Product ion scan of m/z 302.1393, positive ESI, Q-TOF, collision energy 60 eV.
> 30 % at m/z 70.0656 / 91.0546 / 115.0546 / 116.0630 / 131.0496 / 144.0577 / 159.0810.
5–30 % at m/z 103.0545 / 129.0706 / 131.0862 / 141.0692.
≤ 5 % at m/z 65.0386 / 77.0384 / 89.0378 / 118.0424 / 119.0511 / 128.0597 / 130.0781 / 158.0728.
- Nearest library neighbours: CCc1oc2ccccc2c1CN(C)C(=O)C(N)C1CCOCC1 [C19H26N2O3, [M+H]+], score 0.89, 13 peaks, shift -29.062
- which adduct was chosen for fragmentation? [M+H]+
- Formula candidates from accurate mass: C12H22F3NO2S (-1.0 ppm), C9H21ClFN5O3 (+1.1 ppm), C17H19NO4 (+2.0 ppm), C9H23N3O6S (+4.2 ppm), C8H24N5O3PS (-5.7 ppm); 32 CHNOPSFCl formulas within 10 ppm
- Formula: C17H19NO4
- Annotation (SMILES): CCc1oc2ccccc2c1CC(=O)N1CCCC1C(=O)O
